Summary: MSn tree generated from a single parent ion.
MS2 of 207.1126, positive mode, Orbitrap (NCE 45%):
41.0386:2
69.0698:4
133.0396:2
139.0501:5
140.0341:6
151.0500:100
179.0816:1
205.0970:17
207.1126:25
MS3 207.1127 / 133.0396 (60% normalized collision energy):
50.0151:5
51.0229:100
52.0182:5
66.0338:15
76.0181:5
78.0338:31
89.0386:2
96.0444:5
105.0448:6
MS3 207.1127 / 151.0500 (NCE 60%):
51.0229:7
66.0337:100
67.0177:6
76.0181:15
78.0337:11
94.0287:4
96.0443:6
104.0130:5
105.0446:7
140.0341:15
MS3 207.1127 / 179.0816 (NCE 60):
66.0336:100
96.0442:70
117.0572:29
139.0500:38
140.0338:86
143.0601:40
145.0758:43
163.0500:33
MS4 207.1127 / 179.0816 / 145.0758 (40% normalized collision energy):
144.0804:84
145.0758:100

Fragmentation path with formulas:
C11H15N2O2+, minus C4H10O gives C7H5N2O+
C11H15N2O2+, minus C4H8 gives C7H7N2O2+
C11H15N2O2+, minus C2H4 gives C9H11N2O2+, minus H2O2 gives C9H9N2+
Adduct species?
[M+H]+
Formula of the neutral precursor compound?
C11H14N2O2
Annotated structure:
CC1CCN(c2cc(C(=O)O)ccn2)C1
